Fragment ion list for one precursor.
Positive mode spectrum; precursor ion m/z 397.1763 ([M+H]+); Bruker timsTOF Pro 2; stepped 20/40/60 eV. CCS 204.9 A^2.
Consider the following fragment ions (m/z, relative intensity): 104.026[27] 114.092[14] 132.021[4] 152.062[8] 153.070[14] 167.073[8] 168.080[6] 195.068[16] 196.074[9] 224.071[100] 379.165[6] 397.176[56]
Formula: C22H24N2O5
Name: 3-{N-[(oxolan-2-yl)methyl]-1-[4-(phenylcarbamoyl)phenyl]formamido}propanoic acid
Smiles: O=C(O)CCN(CC1CCCO1)C(=O)c1ccc(C(=O)Nc2ccccc2)cc1
